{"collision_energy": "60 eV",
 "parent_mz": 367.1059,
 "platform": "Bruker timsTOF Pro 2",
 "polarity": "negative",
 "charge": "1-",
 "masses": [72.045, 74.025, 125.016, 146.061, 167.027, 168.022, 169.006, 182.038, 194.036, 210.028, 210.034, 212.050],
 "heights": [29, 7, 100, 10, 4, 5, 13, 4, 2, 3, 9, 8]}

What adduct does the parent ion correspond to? [M-H]-
How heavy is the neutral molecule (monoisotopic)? 368.1139
Fragment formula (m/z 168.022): C8H7ClNO-
What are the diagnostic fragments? 74.025 = glycinate
Which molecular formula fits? C17H21ClN2O5
From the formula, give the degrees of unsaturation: 8
Identify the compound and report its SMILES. CC(=O)N(CC(=O)O)CC1CN(C(=O)c2ccc(Cl)c(C)c2)CCO1
Compound: 2-(N-{[4-(4-chloro-3-methylbenzoyl)morpholin-2-yl]methyl}acetamido)acetic acid
